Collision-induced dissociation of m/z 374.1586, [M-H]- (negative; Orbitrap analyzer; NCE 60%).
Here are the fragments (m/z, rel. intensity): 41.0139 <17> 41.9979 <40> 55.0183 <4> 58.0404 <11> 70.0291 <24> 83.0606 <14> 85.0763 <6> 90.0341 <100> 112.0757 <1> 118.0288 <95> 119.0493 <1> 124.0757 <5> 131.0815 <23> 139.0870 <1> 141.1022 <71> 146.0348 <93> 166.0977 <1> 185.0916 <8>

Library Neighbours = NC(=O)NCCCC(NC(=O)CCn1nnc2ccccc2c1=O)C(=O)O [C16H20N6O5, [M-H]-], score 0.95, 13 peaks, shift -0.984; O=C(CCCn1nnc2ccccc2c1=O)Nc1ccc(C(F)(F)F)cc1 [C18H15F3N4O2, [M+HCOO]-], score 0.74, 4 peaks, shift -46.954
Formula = C16H21N7O4
Fragments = 55.0183 C3H3O-, 41.9979 CNO-, 41.0139 CHN2-
Diagnostic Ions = 41.9979 = cyanate
Smiles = NC(N)=NCCCC(NC(=O)CCn1nnc2ccccc2c1=O)C(=O)O
